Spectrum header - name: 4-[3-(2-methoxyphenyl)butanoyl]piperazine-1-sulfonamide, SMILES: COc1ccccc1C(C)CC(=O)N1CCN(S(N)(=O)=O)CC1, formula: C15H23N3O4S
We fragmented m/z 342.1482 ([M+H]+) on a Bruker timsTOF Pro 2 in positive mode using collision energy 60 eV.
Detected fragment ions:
  105.0701 [100%]
  135.0809 [64%]
  79.0542 [33%]
  103.0544 [33%]
  77.0385 [26%]
  87.0914 [20%]
  120.0570 [13%]
  91.0543 [8%]
  85.0763 [2%]
CCS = 178.1
